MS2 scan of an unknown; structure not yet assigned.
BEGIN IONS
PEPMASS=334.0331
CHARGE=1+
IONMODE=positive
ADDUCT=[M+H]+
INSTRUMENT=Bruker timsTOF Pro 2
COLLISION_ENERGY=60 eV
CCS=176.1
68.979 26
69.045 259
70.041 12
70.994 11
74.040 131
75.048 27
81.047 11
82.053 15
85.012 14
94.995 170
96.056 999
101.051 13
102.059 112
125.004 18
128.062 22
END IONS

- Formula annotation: C11H12FN3O4S2
- Structure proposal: Cc1cc(S(=O)(=O)Nc2cnn(CCF)c2)sc1C(=O)O
